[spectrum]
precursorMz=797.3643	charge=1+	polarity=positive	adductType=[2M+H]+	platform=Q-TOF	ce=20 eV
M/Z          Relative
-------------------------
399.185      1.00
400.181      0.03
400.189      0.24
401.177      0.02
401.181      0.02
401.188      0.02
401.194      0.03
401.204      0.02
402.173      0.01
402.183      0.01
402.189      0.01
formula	C21H26N4O2S
precursor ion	C42H53N8O4S2+
fragments	399.185 C21H27N4O2S+
